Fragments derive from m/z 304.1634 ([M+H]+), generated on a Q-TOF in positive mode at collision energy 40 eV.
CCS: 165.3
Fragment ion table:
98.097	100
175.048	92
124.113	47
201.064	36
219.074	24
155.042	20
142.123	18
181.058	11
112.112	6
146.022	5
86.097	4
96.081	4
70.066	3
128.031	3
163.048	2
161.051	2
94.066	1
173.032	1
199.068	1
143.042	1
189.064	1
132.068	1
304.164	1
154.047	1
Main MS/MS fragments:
175.048 C7H6F3N2+, 124.113 C8H14N+, 98.097 C6H12N+
Formula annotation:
C14H20F3N3O
Number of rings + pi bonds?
5
Which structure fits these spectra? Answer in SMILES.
OC(CNc1cccc(C(F)(F)F)n1)CN1CCCCC1
